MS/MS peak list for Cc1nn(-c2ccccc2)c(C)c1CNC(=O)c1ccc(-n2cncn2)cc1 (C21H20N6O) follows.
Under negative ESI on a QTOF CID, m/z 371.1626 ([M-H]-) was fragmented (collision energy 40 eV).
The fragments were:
**S, over 30%** 144.057 [C8H6N3-] 187.063 [C9H7N4O-]
**M, 5 to 30%** 68.026 [C2H2N3-] 95.061 [C5H7N2-] 171.092 [C11H11N2-]
**W, up to 5%** 143.048
Ion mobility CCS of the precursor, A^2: 203.4
